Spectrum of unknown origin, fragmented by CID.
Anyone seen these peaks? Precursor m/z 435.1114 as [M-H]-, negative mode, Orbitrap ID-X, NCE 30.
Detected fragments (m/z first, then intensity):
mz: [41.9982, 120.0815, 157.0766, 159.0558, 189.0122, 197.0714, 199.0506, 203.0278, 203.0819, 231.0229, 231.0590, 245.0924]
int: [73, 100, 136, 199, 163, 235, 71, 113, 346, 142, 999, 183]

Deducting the [M-H]- adduct from the precursor gives 435.1114 + 1.0073 = 436.1187 Da.
Even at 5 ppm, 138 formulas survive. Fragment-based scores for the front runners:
C15H17FN10O3S -0.7 ppm, 100%
C15H25N4O7PS +1.2 ppm, 100%
C17H20F4N4O3S -1.3 ppm, 100%
C22H20N4O4S -4.2 ppm, 100%
Result: C22H20N4O4S (-4.2 ppm, RDBE 15). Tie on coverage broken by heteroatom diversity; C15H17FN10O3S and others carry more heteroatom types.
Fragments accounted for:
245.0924 C13H13N2O3-, loss of C9H6N2OS
231.0229 C11H7N2O2S-, loss of C11H12N2O2
203.0278 C10H7N2OS-, loss of C12H12N2O3
189.0122 C9H5N2OS-, loss of C13H14N2O3
41.9982 CNO-, loss of C21H19N3O3S; cyanate
Fragment-to-structure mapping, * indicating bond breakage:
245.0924 *CC(=O)NC(Cc1c[nH]c2ccccc12)C(=O)O
231.0229 *C(=O)CCSc1nc(=O)c2ccccc2[nH]1
203.0278 *CCSc1nc(=O)c2ccccc2[nH]1
189.0122 *CSc1nc(=O)c2ccccc2[nH]1
The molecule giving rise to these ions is O=C(CCSc1nc(=O)c2ccccc2[nH]1)NC(Cc1c[nH]c2ccccc12)C(=O)O (C22H20N4O4S).
Heads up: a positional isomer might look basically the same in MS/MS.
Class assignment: Organic acids and derivatives / Carboxylic acids and derivatives
